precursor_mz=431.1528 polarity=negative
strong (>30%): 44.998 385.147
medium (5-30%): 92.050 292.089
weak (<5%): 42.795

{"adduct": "[M+HCOO]-", "candidate_formulas": "C17H33Cl2O3P (+0.4 ppm), C12H24F2N6O4S (-0.5 ppm), C23H19FN4O (+0.8 ppm), C25H23ClN2 (-1.0 ppm), C14H25ClF2N4O4 (+3.5 ppm); 59 CHNOPSFCl formulas within 5 ppm", "formula": "C23H19FN4O", "precursor_ion": "C24H20FN4O3-", "fragments": "385.147 C23H18FN4O-; 292.089 C17H11FN3O-; 92.050 C6H6N-", "smiles": "O=C(Cc1cccnc1)NCc1cn(-c2ccccc2)nc1-c1ccc(F)cc1", "instrument": "Orbitrap ID-X", "collision_energy": "NCE 20"}
